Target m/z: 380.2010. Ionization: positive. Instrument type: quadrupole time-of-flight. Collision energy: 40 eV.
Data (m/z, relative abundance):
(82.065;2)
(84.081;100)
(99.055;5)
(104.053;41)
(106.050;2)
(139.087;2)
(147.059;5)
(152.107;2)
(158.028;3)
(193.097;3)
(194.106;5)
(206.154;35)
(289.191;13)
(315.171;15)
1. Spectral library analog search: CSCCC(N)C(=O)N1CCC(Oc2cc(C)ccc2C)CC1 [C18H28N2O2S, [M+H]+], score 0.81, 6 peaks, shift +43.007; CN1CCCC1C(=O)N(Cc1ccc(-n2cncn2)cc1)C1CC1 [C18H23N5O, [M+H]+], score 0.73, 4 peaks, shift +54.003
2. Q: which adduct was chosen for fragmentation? [M+H]+
3. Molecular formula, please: C19H29N3O3S
4. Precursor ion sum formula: C19H30N3O3S+
5. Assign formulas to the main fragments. 315.171 C18H23N2O3+, 289.191 C17H25N2O2+, 206.154 C13H20NO+, 194.106 C10H14N2O2+, 147.059 C5H11N2OS+, 104.053 C4H10NS+, 99.055 C4H7N2O+, 84.081 C5H10N+
6. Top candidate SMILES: CSCCC(NC(N)=O)C(=O)N1CCC(Oc2cc(C)ccc2C)CC1
